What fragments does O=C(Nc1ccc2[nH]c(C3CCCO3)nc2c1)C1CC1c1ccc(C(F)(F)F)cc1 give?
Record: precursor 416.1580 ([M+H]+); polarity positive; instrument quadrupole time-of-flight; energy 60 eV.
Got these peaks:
127.055:36, 146.072:39, 147.080:51, 153.052:29, 165.052:51, 171.080:39, 172.088:39, 173.095:60, 184.088:54, 185.095:85, 186.102:50, 193.047:100
